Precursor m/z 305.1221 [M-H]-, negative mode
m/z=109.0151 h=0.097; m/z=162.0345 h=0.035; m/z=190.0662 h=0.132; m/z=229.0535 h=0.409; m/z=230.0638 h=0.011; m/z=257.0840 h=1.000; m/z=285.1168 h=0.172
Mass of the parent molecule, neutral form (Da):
306.1292
Which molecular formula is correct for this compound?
C15H16F2N4O
Exercise: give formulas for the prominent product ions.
285.1168 C15H14FN4O-; 257.0840 C13H10FN4O-; 229.0535 C11H6FN4O-; 109.0151 C3HN4O-
Which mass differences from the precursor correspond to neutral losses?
FH (hydrogen fluoride) to 285.1168
Present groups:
amide; benzene ring; aryl fluoride
Candidate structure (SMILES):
CCn1cnnc1NC(=O)C1(c2ccc(F)cc2F)CCC1
Which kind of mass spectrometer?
Bruker timsTOF Pro 2
Energy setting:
20 eV
Collision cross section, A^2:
168.8
